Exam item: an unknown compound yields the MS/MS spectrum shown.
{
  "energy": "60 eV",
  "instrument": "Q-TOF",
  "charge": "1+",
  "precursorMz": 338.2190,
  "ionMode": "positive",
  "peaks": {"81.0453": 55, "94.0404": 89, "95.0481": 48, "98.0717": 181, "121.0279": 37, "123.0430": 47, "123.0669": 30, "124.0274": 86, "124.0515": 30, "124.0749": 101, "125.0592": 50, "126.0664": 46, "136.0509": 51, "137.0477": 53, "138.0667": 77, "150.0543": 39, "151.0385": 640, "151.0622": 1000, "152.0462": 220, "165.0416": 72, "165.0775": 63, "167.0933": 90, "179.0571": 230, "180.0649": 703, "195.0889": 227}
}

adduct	[M+H]+
formula	C16H27N5O3
groups	methoxy; urea; morpholine; pyrimidine
smiles	COc1ncnc(N(C)C)c1NC(=O)N1CCOC(C(C)(C)C)C1
